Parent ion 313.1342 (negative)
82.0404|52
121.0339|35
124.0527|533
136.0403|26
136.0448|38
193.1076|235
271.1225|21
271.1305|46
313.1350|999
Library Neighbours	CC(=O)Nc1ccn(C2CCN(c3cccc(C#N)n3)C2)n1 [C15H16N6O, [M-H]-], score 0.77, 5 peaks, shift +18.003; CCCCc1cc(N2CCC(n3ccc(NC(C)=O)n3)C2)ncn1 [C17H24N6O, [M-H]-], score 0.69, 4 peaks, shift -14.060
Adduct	[M-H]-
Formula	C13H22N4O3S
Fragments	193.1076 C9H13N4O-, 136.0448 C4H10NO2S-, 124.0527 C5H6N3O-, 121.0339 C4H9O2S-, 82.0404 C3H4N3-
Smiles	CCCCS(=O)(=O)N1CCC(n2ccc(NC(C)=O)n2)C1
Instrument	Bruker timsTOF Pro 2
Collision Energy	20 eV
Ccs	171.0
